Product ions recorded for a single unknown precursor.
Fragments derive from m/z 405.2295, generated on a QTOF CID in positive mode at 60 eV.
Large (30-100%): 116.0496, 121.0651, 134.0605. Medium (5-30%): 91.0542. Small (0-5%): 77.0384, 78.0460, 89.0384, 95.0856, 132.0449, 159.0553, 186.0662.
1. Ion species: [M+H]+
2. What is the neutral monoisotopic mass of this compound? 404.2212
3. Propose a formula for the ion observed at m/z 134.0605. C8H8NO+
4. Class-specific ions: 91.0542 = benzyl/tropylium, 77.0384 = phenyl
5. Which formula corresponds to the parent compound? C24H28N4O2
6. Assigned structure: COc1ccc(C2(CNC(=O)c3ccccc3Cn3cncn3)CCCCC2)cc1
7. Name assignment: N-{[1-(4-methoxyphenyl)cyclohexyl]methyl}-2-[(1H-1,2,4-triazol-1-yl)methyl]benzamide
